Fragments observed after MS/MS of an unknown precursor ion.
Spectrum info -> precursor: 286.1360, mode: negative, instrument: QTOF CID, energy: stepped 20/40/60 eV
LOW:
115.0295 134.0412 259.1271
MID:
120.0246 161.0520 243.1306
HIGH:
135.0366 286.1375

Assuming [M-H]-, what neutral mass results? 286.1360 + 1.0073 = 287.1433 Da.
The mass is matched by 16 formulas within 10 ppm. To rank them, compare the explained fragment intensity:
C16H18FN3O -0.4 ppm, 87%
C14H23FNO2P -6.2 ppm, 84%
C11H21N5O2S +5.9 ppm, 68%
Unlike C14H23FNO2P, C16H18FN3O can explain m/z 115.0295, namely as C7H3N2-.
In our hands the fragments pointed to C16H18FN3O: -0.4 ppm, RDBE 9.
Consistent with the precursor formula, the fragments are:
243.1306 C15H16FN2-, loss of isocyanic acid (CHNO)
161.0520 C9H6FN2-, loss of C7H11NO
135.0366 C7H4FN2-, loss of C9H13NO
120.0246 C7H3FN-, loss of C9H14N2O
115.0295 C7H3N2-, loss of C9H14FNO
Give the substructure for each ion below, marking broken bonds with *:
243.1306 *C1CC2CCCCC2N1c1cccc(F)c1C#N
135.0366 *N(*)c1cccc(F)c1C#N
120.0246 *c1cccc(F)c1C#N
What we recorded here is 1-(2-cyano-3-fluorophenyl)-octahydro-1H-indole-2-carboxamide, with formula C16H18FN3O and SMILES N#Cc1c(F)cccc1N1C(C(N)=O)CC2CCCCC21.
